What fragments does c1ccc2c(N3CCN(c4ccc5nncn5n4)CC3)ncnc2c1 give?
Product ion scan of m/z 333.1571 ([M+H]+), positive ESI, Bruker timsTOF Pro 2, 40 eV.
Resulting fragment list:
m=333.1579 h=302 <C17H17N8+>
m=198.1033 h=999 <C12H12N3+>
m=189.0901 h=113 <C8H9N6+>
m=188.0940 h=211 <C9H10N5+>
m=172.0876 h=928 <C10H10N3+>
m=162.0783 h=327 <C7H8N5+>
m=145.0766 h=471
m=121.0516 h=138 <C5H5N4+>
